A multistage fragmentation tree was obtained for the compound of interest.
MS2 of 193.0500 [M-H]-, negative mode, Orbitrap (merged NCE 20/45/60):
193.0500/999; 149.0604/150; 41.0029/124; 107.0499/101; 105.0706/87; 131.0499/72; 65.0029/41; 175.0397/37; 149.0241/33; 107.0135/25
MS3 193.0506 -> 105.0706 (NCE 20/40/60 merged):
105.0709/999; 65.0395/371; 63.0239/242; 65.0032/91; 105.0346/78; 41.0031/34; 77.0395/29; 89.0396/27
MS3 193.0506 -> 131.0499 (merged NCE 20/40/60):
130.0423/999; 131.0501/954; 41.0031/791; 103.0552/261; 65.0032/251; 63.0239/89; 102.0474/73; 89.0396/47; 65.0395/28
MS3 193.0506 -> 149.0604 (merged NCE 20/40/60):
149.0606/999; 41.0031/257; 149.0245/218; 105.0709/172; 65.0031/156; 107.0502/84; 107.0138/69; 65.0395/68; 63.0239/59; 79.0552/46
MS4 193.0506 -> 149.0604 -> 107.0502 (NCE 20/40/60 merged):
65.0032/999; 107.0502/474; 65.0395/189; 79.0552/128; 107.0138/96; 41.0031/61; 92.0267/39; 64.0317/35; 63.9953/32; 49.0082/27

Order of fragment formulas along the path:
C10H9O4- -(C2O4)-> C8H9-
C10H9O4- -(CH2O3)-> C9H7O-
C10H9O4- -(CO2)-> C9H9O2- -(C2H2O)-> C7H7O-
{"formula": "C10H10O4", "class": "Benzene and substituted derivatives / Benzoic acids and derivatives", "np_class": "Shikimates and Phenylpropanoids / Coumarins", "smiles": "c12c(O)cc(O)cc1CC(C)OC2=O", "name": "6-Hydroxymellein"}
